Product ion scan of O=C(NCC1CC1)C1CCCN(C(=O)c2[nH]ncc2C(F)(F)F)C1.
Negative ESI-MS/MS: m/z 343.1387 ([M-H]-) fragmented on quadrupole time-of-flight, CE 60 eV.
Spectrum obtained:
strong (>30%): 88.0010 108.0073 135.0171 138.0105
medium (5-30%): 110.9998 117.0200 158.0720 160.0123
Collision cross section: 173.3
